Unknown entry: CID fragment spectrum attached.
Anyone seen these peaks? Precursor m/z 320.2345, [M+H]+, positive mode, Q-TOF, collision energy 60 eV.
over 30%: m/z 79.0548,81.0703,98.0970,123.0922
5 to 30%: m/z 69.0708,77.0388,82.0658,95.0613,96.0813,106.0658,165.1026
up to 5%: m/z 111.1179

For [M+H]+ the neutral molecule weighs 320.2345 - 1.0073 = 319.2272.
How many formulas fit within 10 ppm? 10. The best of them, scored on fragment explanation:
C11H29N9S +1.8 ppm, 86%
C18H29N3O2 +3.9 ppm, 100%
C13H27F2N7 -7.4 ppm, 86%
Most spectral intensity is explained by C18H29N3O2; it sits at +3.9 ppm with RDBE 6.
Proposed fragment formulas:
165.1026 C9H13N2O+, loss of C9H17NO
123.0922 C7H11N2+, loss of C11H19NO2
106.0658 C7H8N+, loss of C11H22N2O2
98.0970 C6H12N+, loss of C12H18N2O2
95.0613 C5H7N2+, loss of C13H23NO2
82.0658 C5H8N+, loss of C13H22N2O2
81.0703 C6H9+, loss of C12H21N3O2
79.0548 C6H7+, loss of C12H23N3O2
77.0388 C6H5+, loss of C12H25N3O2
Annotation: Cc1nc(C2(NC(=O)C(C)CC3CCCC3)CCCCC2)no1, C18H29N3O2
